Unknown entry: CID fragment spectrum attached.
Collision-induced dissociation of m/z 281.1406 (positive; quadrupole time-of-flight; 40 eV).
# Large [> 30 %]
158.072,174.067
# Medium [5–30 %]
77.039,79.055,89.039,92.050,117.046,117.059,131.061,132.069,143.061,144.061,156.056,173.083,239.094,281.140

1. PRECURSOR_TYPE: [M+H]+
2. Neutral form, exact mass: 280.1324
3. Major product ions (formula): 239.094 C13H11N4O+; 173.083 C9H9N4+; 132.069 C8H8N2+; 131.061 C8H7N2+; 117.046 C7H5N2+; 79.055 C6H7+; 77.039 C6H5+
4. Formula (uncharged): C16H16N4O
5. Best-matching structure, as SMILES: Cn1nc2ccccc2c1-c1noc(CC23CC(C2)C3)n1
